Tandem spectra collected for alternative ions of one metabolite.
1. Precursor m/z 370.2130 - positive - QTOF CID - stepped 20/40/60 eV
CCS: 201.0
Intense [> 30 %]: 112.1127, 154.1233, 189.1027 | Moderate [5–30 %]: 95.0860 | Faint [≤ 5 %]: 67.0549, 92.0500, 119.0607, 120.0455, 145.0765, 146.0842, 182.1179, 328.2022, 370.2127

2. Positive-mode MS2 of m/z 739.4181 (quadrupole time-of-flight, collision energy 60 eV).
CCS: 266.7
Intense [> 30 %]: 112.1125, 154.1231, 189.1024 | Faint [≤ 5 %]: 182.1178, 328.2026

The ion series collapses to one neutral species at 369.2057 from 370.2130 as [M+H]+, 369.2054 from 739.4181 as [2M+H]+.
Formula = C21H27N3O3
Fragments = from the [M+H]+ precursor, 189.1027 C11H13N2O+; 182.1179 C10H16NO2+; 154.1233 C9H16NO+; 112.1127 C7H14N+; 95.0860 C7H11+
Smiles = CC(=O)NC1(C(=O)Nc2cccc(-c3nc(C)c(C)o3)c2)CCC(C)CC1
